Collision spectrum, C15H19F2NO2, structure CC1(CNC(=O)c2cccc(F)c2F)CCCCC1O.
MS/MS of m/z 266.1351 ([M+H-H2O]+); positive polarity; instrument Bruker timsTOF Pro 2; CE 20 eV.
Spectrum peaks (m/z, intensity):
266.1356   0.87 [C15H18F2NO+], 170.0421   0.77 [C8H6F2NO+], 158.0421   1.00 [C7H6F2NO+], 141.0152   1.00 [C7H3F2O+], 109.1015   0.91 [C8H13+], 81.0703   0.03 [C6H9+], 67.0546   0.06 [C5H7+]
Collision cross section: 155.3
